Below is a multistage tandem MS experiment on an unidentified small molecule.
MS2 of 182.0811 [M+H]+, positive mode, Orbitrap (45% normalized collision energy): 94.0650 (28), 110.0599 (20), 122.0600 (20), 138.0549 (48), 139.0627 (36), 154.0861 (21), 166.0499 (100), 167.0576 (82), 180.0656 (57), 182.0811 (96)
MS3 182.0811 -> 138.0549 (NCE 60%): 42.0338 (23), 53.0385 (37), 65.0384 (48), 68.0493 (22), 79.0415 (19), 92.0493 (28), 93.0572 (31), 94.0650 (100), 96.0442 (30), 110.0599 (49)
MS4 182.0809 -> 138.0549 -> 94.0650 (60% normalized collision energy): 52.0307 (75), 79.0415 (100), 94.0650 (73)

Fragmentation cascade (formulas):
C9H12NO3+ -(C2H4O)-> C7H8NO2+ -(CO2)-> C6H8N+
1. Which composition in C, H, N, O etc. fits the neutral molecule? C9H11NO3
2. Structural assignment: O=c1c(CC)cc(C(=O)O)cn1C
3. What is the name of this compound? 5-ethyl-1-methyl-6-oxo-1,6-dihydropyridine-3-carboxylic acid
